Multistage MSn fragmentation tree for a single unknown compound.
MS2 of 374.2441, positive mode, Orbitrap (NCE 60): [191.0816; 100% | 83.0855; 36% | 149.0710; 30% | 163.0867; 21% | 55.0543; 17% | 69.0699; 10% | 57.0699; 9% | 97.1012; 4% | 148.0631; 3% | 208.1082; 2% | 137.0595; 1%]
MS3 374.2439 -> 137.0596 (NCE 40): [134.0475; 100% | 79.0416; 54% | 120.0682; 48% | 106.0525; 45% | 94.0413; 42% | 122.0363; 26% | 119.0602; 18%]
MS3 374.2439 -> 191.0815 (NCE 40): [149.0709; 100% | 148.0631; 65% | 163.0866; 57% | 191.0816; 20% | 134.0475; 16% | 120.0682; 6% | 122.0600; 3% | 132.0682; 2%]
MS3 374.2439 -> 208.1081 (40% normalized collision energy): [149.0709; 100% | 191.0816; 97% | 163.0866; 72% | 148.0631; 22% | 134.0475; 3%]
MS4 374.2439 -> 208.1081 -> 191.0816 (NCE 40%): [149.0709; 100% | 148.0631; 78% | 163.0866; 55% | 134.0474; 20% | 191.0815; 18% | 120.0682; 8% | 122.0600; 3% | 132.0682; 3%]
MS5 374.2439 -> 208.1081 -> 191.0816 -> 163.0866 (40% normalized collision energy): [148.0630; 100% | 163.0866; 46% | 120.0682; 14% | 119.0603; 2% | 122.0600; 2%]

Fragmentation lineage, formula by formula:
C21H32N3O3+ -(C11H21NO)-> C10H11N2O2+
C21H32N3O3+ -(C11H18O)-> C10H14N3O2+ -(H3N)-> C10H11N2O2+ -(CO)-> C9H11N2O+
Adduct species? [M+H]+. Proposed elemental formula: C21H31N3O3. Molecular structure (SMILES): COc1ccc2c(c1)n(CCN)c(=O)n2C(=O)C1CC(C)CCC1C(C)C.
